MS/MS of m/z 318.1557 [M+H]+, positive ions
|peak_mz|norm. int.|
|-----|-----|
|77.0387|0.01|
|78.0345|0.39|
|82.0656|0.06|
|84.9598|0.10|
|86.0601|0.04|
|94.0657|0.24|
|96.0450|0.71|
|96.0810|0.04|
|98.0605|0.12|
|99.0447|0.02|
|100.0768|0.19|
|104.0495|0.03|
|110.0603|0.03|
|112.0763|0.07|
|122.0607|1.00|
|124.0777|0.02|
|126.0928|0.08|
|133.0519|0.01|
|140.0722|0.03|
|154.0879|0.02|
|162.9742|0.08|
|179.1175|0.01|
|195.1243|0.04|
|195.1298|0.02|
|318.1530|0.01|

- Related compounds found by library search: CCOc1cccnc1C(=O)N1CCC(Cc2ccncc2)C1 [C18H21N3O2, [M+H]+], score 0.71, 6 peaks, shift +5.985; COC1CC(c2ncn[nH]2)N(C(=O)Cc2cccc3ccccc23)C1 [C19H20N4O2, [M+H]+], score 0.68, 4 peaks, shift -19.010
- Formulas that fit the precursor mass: C13H21F2N5S (-0.5 ppm), C15H19N5O3 (-1.2 ppm), C12H25F2NO4S (+3.7 ppm), C11H23N7S2 (+8.8 ppm); 30 CHNOPSFCl formulas within 10 ppm
- Elemental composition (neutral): C15H19N5O3
- Which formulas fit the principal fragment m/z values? 122.0607 C7H8NO+; 96.0450 C5H6NO+; 78.0345 C5H4N+
- Predicted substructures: amide, pyridine, morpholine
- Structure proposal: CC(Oc1cccnc1)C(=O)N1CCOC(Cn2ccnn2)C1
- Instrument: Bruker timsTOF Pro 2
- Which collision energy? 40 eV
- CCS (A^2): 164.1
